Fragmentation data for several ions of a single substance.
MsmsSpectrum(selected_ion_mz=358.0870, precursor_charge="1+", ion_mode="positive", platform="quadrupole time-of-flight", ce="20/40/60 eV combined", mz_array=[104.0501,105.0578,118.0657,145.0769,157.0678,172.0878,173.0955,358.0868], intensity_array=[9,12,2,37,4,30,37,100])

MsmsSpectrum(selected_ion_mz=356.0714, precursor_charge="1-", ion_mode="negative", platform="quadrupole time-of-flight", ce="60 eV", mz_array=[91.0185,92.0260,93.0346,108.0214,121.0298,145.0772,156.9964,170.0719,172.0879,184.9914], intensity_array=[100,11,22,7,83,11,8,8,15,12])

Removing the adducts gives 357.0797 from 358.0870 as [M+H]+, 357.0787 from 356.0714 as [M-H]-.
FORMULA	C17H15N3O4S
FRAGMENTS	from the [M-H]- precursor, 184.9914 C7H5O4S-; 172.0879 C10H10N3-; 121.0298 C7H5O2-; 93.0346 C6H5O-; 91.0185 C6H3O-
SMILES	Cc1ccc(-n2cccn2)cc1NS(=O)(=O)c1ccc2c(c1)OCO2
